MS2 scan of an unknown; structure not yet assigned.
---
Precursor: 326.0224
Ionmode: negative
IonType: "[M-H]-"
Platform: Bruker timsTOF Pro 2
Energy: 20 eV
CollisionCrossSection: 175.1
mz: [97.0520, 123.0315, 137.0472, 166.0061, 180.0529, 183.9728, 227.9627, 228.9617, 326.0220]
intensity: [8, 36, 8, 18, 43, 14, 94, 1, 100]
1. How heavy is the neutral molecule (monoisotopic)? 327.0290
2. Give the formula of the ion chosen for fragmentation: C12H10Cl2N5O2-
3. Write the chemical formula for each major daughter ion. 227.9627 C9H4Cl2NO2-; 183.9728 C8H4Cl2N-; 180.0529 C6H6N5O2-; 166.0061 C8H5ClNO-; 123.0315 C4H3N4O-
4. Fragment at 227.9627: C9H4Cl2NO2-
5. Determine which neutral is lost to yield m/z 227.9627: C3H6N4
6. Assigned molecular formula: C12H11Cl2N5O2
7. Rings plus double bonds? 9
8. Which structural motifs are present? amide, benzene ring, aryl chloride
9. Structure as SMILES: c1cc(C(=O)NCC(=O)Nc2n[nH]c(C)n2)c(Cl)cc1Cl
